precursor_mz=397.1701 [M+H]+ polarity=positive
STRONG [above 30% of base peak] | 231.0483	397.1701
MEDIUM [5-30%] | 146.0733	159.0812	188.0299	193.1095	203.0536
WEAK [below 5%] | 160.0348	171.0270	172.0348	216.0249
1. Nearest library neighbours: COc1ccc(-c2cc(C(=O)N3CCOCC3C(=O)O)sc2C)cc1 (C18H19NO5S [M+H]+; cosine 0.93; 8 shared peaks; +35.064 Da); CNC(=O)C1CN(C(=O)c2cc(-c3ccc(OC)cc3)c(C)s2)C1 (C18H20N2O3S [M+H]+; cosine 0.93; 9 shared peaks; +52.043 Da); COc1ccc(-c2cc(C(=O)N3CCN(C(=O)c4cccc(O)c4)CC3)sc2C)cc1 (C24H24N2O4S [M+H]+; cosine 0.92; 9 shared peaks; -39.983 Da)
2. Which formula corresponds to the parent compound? C21H24N4O2S
3. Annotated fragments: 231.0483 C13H11O2S+; 203.0536 C12H11OS+; 193.1095 C9H13N4O+
4. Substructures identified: amide; methoxy; benzene ring; piperazine; thiophene; imidazole
5. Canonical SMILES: COc1ccc(-c2cc(C(=O)N3CCN(c4nccn4C)CC3)sc2C)cc1
6. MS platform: Bruker timsTOF Pro 2
7. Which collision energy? 20/40/60 eV combined
8. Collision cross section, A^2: 201.1
